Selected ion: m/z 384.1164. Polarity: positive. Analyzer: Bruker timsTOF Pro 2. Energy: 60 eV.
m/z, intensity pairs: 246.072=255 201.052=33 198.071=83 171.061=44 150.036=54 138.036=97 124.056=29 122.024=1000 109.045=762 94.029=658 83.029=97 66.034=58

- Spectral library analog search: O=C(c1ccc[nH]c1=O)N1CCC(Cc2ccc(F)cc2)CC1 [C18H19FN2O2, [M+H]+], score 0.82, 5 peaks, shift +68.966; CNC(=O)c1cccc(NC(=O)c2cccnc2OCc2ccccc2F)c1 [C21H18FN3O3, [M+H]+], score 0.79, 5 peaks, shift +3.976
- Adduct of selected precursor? [M+H]+
- Formulas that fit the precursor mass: C20H15F2N3O3 (+2.5 ppm), C13H25Cl2F2NO5 (+3.5 ppm), C10H21F4N5O2S2 (+4.8 ppm), C9H17F4N5O7 (+7.1 ppm); 139 CHNOPSFCl formulas within 10 ppm
- What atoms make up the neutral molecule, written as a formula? C20H15F2N3O3
- Top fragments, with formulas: 66.034 C4H4N+
- Determine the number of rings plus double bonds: 14
- Key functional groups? amide, benzene ring, pyridine, aryl fluoride
- Resolved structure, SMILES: c1ccnc(OCc2ccccc2F)c1C(=O)Nc1ccc(C(N)=O)c(F)c1
- Name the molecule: N-(4-carbamoyl-3-fluorophenyl)-2-[(2-fluorophenyl)methoxy]pyridine-3-carboxamide
